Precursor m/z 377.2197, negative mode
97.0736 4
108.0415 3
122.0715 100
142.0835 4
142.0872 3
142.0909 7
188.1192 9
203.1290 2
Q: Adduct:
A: [M+HCOO]-
Q: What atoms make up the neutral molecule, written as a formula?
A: C18H28N4O2
Q: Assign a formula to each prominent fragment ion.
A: 188.1192 C11H14N3-; 122.0715 C6H8N3-
Q: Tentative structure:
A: Cc1cc(N2CCCC2CNC(=O)C2(C)CCOCC2)nc(C)n1
Q: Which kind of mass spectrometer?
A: Bruker timsTOF Pro 2
Q: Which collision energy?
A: 60 eV
Q: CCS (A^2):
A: 197.3
